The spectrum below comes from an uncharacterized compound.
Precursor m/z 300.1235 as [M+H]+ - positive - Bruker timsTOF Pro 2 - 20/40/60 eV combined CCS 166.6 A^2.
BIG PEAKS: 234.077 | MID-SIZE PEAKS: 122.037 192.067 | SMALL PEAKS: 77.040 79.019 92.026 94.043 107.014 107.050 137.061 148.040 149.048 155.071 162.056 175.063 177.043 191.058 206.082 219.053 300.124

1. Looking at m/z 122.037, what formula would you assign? C7H6O2+
2. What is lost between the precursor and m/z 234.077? C5H6
3. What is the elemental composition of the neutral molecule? C17H17NO4
4. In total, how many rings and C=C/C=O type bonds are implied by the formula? 10
5. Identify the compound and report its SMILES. COc1cc(OC)cc(N2C(=O)C3C4C=CC(C4)C3C2=O)c1
6. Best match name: 4-(3,5-dimethoxyphenyl)-4-azatricyclo[5.2.1.0,2,6]dec-8-ene-3,5-dione
